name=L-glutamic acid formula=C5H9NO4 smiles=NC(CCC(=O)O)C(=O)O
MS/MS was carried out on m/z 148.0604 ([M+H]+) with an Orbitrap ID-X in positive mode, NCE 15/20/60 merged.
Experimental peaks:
41.038, 68 = C3H5+
56.049, 429 = C3H6N+
84.044, 999 = C4H6NO+
85.028, 20 = C4H5O2+
102.055, 364 = C4H8NO2+
130.050, 446 = C5H8NO3+
148.060, 202 = C5H10NO4+
